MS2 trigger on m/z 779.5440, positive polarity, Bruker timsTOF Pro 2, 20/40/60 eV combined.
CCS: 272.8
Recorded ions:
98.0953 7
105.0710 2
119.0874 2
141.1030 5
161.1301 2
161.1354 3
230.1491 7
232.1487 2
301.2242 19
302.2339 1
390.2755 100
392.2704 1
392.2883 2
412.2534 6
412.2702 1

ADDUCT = [2M+H]+
FORMULA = C22H35N3O3
SMILES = Cc1ccccc1C(NC(=O)N1CCCC(N(C)CC(=O)O)CC1)C(C)(C)C
